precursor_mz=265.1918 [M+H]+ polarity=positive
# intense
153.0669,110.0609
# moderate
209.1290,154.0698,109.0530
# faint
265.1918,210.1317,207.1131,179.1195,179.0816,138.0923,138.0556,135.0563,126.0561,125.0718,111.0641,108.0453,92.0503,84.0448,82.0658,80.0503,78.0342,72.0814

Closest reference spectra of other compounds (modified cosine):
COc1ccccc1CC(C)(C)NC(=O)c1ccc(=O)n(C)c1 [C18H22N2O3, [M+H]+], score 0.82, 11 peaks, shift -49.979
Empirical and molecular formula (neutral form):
C15H24N2O2
Parent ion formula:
C15H25N2O2+
Main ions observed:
209.1290 C11H17N2O2+; 153.0669 C7H9N2O2+; 125.0718 C6H9N2O+; 110.0609 C6H8NO+; 109.0530 C6H7NO+; 108.0453 C6H6NO+
2D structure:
CCC(C)N(C(=O)c1ccn(C)c(=O)c1)C(C)CC
Which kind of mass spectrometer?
Bruker timsTOF Pro 2
Which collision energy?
40 eV
CCS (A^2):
167.7
